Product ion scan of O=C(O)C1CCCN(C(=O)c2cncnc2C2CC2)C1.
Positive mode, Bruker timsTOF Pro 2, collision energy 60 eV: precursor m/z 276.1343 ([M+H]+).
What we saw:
-----
77.0390	100
92.0499	67
94.0657	62
119.0606	35
131.0606	30
65.0392	25
104.0494	25
84.0810	22
67.0545	20
107.0598	16
147.0570	13
79.0548	13
-----
Ion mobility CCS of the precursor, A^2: 162.9
